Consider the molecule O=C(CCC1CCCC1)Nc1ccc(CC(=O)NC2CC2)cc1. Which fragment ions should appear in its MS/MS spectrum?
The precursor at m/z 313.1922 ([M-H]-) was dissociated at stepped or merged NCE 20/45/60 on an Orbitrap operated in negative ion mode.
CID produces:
41.9980, 0.09 (CNO-);
132.0446, 0.04 (C8H6NO-);
161.0345, 0.02;
189.1024, 0.11 (C11H13N2O-);
229.1463, 0.07 (C15H19NO-);
230.1539, 0.15 (C15H20NO-);
313.1919, 1.00 (C19H25N2O2-)
